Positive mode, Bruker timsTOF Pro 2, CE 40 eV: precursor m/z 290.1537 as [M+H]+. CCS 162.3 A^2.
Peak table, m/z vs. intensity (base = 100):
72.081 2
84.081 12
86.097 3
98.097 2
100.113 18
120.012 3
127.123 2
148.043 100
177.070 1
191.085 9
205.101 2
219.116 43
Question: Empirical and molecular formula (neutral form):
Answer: C12H23N3O3S
Question: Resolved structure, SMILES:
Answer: CCC1C(=O)NCCCN1CCN1CCCS1(=O)=O
